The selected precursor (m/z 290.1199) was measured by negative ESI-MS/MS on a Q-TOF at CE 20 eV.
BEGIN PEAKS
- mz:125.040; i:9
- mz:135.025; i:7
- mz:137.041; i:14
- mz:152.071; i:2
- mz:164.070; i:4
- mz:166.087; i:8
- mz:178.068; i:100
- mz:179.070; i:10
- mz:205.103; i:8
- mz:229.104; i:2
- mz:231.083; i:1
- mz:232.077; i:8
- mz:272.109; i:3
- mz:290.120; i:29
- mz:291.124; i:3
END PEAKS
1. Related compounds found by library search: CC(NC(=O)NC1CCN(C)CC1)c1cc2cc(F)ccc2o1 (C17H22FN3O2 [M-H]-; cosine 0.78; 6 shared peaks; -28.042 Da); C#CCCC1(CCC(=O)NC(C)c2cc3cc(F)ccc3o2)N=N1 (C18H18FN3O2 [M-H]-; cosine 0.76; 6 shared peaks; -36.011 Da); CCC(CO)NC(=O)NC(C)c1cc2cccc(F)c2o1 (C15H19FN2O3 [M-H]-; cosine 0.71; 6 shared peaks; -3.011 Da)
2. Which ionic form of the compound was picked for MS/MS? [M-H]-
3. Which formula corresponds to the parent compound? C16H18FNO3
4. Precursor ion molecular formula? C16H17FNO3-
5. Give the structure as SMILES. CC(NC(=O)C1CC(C)(O)C1)c1cc2cc(F)ccc2o1
